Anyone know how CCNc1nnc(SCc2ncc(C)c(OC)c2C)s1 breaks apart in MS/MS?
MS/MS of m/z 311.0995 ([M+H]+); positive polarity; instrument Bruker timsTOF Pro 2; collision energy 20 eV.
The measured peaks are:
311.100 (40)[C13H19N4OS2+]  278.120 (7)  277.112 (2)  182.064 (100)[C9H12NOS+]  151.100 (4)  150.092 (4)[C9H12NO+]  130.044 (7)[C4H8N3S+]
